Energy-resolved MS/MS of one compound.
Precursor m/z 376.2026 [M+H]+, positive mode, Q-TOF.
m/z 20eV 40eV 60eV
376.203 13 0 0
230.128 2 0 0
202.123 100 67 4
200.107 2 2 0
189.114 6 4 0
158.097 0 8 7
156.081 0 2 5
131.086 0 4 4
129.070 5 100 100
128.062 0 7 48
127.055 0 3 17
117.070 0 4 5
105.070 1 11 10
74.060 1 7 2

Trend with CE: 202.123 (C13H16NO+) dominant early, 129.070 (C10H9+) dominant late.
1. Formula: C23H25N3O2
2. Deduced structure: Cc1ccccc1Cc1noc(CN2CCOC3(CCc4ccccc43)C2)n1
